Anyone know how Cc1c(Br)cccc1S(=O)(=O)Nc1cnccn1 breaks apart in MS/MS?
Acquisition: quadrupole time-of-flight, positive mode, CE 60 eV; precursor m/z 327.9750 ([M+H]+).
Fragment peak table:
dominant (>30%): 68.037 95.048
intermediate (5-30%): 67.029 89.038 [C7H5+] 90.046 [C7H6+]
minor (<5%): 94.038 [C4H4N3+] 102.046 168.964 [C7H6Br+]
CCS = 166.2
